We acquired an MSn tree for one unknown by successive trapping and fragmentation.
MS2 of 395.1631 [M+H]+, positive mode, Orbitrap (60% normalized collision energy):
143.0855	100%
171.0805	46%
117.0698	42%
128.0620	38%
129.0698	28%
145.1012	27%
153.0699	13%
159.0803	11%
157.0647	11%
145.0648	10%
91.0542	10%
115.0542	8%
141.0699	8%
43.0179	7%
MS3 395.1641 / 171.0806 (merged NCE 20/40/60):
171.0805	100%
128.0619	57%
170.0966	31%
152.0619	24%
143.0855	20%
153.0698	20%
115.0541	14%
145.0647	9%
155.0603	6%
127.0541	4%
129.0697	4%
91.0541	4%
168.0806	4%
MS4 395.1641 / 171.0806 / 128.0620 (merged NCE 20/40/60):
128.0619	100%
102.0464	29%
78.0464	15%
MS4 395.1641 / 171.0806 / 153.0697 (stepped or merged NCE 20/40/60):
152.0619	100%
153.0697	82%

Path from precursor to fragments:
C19H27N2O5S+, minus C7H16N2O4S gives C12H11O+, minus C2H3O gives C10H8+
C19H27N2O5S+, minus C7H16N2O4S gives C12H11O+, minus H2O gives C12H9+
formula: C19H26N2O5S
smiles: O=C(O)c1ccccc1C1CCN(C(=O)NCC2CCCCS2(=O)=O)CC1
